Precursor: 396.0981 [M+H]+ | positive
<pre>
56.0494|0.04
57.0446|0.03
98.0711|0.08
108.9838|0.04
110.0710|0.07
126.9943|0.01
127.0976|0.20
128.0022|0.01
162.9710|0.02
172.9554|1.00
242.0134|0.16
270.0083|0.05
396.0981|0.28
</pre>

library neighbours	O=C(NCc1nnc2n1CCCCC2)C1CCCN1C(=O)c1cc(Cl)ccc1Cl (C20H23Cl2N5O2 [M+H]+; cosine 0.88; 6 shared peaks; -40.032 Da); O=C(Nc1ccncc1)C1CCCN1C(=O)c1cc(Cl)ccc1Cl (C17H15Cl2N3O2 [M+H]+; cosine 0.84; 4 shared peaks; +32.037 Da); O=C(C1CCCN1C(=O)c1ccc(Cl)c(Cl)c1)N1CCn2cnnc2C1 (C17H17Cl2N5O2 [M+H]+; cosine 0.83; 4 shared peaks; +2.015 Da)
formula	C17H19Cl2N5O2
groups	amide, benzene ring, pyrrolidine, aryl chloride
smiles	Cc1nnc(CNC(=O)C2CCCN2C(=O)c2cc(Cl)ccc2Cl)n1C
instrument	Orbitrap ID-X, MSn scans merged into one pseudo-MS2
collision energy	merged NCE 15/20/30/40/60
